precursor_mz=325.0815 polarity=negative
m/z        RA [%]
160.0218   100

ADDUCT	[M-H]-
NEUTRAL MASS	326.0889
FORMULA	C18H15FN2OS
PRECURSOR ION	C18H14FN2OS-
SMILES	c1(NC(=O)CCSc2ccc3ccccc3n2)ccc(F)cc1
INSTRUMENT	Orbitrap ID-X
COLLISION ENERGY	NCE 60%
